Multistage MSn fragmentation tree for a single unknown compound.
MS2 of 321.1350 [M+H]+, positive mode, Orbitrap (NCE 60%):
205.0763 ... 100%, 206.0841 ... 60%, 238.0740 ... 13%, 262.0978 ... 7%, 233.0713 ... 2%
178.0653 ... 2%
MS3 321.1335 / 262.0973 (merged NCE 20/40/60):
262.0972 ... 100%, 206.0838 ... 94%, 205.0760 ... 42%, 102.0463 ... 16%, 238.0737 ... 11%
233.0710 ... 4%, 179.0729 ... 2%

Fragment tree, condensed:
C18H17N4O2+, minus C2H5NO gives C16H12N3O+
formula: C18H16N4O2
smiles: CNC(=O)CNC(=O)c1cc(-c2ccccn2)nc2ccccc12
